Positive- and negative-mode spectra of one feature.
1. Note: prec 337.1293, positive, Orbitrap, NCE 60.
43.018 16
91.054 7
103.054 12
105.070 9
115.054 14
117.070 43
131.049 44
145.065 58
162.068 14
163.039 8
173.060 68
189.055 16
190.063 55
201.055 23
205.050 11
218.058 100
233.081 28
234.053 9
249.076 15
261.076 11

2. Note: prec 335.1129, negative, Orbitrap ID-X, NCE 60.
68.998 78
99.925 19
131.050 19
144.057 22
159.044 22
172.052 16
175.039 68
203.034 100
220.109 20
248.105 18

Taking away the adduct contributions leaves 336.1220 from 337.1293 as [M+H]+, 336.1202 from 335.1129 as [M-H]-.
Which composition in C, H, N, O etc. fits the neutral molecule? C17H20O7. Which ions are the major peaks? from the [M-H]- precursor, 248.105 C14H16O4-; 220.109 C13H16O3-; 203.034 C11H7O4-; 175.039 C10H7O3-; 159.044 C10H7O2-. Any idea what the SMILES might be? O(C)c1cc2c(C)c(CCOCCOC)c(=O)oc2c(C=O)c1O.
